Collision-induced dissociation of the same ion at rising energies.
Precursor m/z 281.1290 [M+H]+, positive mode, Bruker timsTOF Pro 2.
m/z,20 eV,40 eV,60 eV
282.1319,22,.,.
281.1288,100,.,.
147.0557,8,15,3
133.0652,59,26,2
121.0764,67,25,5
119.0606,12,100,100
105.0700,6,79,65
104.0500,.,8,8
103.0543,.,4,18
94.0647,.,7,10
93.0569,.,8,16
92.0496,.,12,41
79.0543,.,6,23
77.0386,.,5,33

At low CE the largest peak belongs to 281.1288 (C17H17N2O2+); by high CE, 119.0606 (C7H7N2+) is largest.
{"fragments": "147.0557 C8H7N2O+, 133.0652 C9H9O+, 121.0764 C7H9N2+, 119.0606 C7H7N2+, 105.0700 C8H9+, 103.0543 C8H7+, 93.0569 C6H7N+, 92.0496 C6H6N+", "formula": "C17H16N2O2", "smiles": "Cc1cccc2c1CC(C(=O)N1Cc3cccnc3C1)O2", "name": "6-(4-methyl-2,3-dihydro-1-benzofuran-2-carbonyl)-5H,6H,7H-pyrrolo[3,4-b]pyridine"}
